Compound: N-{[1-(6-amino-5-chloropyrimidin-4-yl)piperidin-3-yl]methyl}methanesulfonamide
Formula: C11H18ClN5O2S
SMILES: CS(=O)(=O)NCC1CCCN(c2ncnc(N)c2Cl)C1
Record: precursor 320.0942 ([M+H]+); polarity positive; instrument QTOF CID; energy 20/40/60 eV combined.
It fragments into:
dominant (> 30 %) | 320.0957 [C11H19ClN5O2S+]
intermediate (5–30 %) | 177.1143 [C9H13N4+]	157.0283	171.0439	145.0283
minor (≤ 5 %) | 129.0094	211.0752 [C9H12ClN4+]	225.0909 [C10H14ClN4+]	183.0442 [C7H8ClN4+]	144.0245	175.0987 [C9H11N4+]	213.0910 [C9H14ClN4+]
Collision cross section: 162.1
